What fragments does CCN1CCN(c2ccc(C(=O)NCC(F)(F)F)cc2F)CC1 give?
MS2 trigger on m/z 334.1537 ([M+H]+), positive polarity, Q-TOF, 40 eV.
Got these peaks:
- INTENSE: 263.081
- MODERATE: 334.154; 332.139; 303.100; 275.081; 138.072; 106.010
